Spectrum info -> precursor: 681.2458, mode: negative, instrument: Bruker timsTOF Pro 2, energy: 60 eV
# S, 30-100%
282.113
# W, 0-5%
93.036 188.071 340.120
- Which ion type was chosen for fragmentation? [2M-H]-
- Neutral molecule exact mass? 341.1263
- Molecular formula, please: C19H19NO5
- Can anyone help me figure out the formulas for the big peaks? 282.113 C17H16NO3-; 93.036 C6H5O-
- Write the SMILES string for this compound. O=C(O)COc1cccc(C(=O)N2CCC(Oc3ccccc3)C2)c1
- Compound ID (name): 2-{3-[(3R)-3-phenoxypyrrolidine-1-carbonyl]phenoxy}acetic acid
